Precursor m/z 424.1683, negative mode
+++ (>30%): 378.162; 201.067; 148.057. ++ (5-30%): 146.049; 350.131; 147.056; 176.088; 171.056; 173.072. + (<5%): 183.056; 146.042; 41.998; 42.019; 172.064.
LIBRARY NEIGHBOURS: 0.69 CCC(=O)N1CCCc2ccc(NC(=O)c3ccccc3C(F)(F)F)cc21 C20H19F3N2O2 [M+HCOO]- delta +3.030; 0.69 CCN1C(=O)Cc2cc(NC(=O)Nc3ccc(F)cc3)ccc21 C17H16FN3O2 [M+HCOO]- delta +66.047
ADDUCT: [M+HCOO]-
NEUTRAL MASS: 379.1696
FORMULA: C22H22FN3O2
DIAGNOSTIC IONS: 41.998 = cyanate
SMILES: O=C(CCCc1ccc2[nH]c(=O)[nH]c2c1)N1CC2(CCC2)c2c(F)cccc21
INSTRUMENT: Orbitrap ID-X, MSn scans merged into one pseudo-MS2
COLLISION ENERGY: stepped or merged NCE 15/20/40/60
